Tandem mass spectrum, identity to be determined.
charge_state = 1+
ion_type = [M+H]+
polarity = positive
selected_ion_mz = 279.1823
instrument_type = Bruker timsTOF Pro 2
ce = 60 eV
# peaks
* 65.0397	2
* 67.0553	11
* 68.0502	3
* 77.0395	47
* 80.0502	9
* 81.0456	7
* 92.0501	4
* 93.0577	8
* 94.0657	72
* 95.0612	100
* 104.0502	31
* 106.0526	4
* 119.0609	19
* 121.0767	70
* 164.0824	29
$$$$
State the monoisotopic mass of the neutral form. 278.1743
Which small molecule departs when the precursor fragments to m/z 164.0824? C6H13NO
Write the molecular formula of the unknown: C14H22N4O2
How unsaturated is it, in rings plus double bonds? 6
Structural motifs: urea, imidazole
Best-matching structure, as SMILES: CCOC1CC(NC(=O)NC2CCc3[nH]cnc3C2)C1
